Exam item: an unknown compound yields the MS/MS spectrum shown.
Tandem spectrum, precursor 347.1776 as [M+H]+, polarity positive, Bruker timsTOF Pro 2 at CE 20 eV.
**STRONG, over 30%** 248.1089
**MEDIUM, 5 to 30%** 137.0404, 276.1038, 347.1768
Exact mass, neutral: 346.1693
Which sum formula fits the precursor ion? C19H24FN2O3+
Annotated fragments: 276.1038 C15H15FNO3+, 248.1089 C14H15FNO2+, 137.0404 C8H6FO+
Identify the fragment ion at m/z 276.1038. C15H15FNO3+
Characteristic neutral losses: C4H9N (pyrrolidine) to 276.1038
Which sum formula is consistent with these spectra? C19H23FN2O3
Anyone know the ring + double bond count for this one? 9
Structural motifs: amide; benzene ring; pyrrolidine; aryl fluoride
Can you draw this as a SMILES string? Cc1cc(C(=O)N2C(C(=O)N3CCCC3)CC3OCCC32)ccc1F
